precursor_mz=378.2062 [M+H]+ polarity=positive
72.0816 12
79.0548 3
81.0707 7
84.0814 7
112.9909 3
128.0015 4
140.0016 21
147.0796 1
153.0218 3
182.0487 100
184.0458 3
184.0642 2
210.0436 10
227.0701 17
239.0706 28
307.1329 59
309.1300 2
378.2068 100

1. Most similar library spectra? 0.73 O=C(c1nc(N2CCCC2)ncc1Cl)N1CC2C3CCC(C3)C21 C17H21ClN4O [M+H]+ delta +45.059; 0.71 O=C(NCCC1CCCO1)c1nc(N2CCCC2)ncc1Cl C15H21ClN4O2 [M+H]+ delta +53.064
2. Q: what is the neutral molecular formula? C19H28ClN5O
3. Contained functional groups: amide, tertiary amine, piperidine, pyrrolidine, pyrimidine, aryl chloride
4. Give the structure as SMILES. CC1(N2CCCC2)CCN(C(=O)c2nc(N3CCCC3)ncc2Cl)CC1
5. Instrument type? Bruker timsTOF Pro 2
6. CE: stepped 20/40/60 eV
7. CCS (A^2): 186.4
